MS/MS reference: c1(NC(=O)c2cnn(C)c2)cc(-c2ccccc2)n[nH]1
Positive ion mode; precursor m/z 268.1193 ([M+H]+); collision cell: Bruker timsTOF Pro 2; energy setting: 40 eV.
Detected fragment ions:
Large (30-100%): 109.040. Medium (5-30%): 83.061, 115.055, 186.067, 250.109. Small (0-5%): 77.039, 82.030, 118.065, 143.061, 160.088.
